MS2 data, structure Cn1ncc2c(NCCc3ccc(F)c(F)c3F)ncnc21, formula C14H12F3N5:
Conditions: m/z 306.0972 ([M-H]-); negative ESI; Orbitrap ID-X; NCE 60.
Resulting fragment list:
Peak;m/e;rel. int.
1;65.014;5
2;90.009;8
3;105.014;20
4;121.052;11
5;125.021;7
6;145.027;100
7;148.063;16
8;198.034;4
9;223.043;74
10;224.051;69
